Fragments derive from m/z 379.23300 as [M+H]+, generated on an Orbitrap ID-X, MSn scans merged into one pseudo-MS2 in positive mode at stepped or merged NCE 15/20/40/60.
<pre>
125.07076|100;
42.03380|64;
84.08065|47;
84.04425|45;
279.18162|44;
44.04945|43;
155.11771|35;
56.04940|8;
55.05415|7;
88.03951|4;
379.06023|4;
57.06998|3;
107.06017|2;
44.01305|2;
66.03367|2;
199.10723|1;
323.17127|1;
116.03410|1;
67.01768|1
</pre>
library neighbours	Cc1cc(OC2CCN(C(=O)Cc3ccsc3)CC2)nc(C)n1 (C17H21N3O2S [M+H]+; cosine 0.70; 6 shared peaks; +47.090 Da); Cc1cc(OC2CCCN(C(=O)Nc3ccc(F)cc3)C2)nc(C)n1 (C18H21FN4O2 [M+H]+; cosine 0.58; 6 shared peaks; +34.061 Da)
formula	C19H30N4O4
precursor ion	C19H31N4O4+
fragments	279.18162 C14H23N4O2+, 125.07076 C6H9N2O+, 84.08065 C5H10N+, 84.04425 C4H6NO+, 42.03380 C2H4N+
diagnostic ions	84.08065 = tetrahydropyridinium (piperidine type), 57.06998 = butyl cation
smiles	Cc1cc(OC2CCN(C(=O)C(C)NC(=O)OC(C)(C)C)CC2)nc(C)n1
